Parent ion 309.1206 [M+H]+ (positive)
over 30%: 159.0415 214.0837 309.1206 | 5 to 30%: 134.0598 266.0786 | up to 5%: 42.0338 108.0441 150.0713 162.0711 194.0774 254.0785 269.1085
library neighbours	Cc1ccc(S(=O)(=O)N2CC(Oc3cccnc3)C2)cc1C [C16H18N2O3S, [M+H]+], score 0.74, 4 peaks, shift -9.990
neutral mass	308.1136
formula	C16H15F3N2O
fragments	214.0837 C11H11F3N+; 159.0415 C8H6F3+; 134.0598 C8H8NO+
rdbe	9
name	4-[(1-{[2-(trifluoromethyl)phenyl]methyl}azetidin-3-yl)oxy]pyridine
smiles	FC(F)(F)c1ccccc1CN1CC(Oc2ccncc2)C1
instrument	Orbitrap ID-X
collision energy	20% (normalized)
